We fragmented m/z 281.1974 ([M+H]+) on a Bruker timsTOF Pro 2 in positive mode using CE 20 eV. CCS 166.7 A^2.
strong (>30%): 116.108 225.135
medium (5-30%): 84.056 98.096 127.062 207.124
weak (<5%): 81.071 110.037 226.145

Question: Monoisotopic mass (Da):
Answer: 280.1899
Question: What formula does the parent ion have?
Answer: C14H25N4O2+
Question: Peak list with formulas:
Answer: 225.135 C10H17N4O2+, 207.124 C10H15N4O+, 127.062 C4H7N4O+, 116.108 C6H14NO+, 84.056 C3H6N3+
Question: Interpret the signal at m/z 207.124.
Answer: C10H15N4O+
Question: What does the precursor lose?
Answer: C4H8 (butene) to 225.135
Question: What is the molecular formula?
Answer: C14H24N4O2
Question: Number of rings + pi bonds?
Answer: 5
Question: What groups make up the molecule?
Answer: alcohol, urea, pyrazole
Question: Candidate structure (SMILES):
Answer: CC(C)(C)n1nccc1NC(=O)NC1CCCCC1O
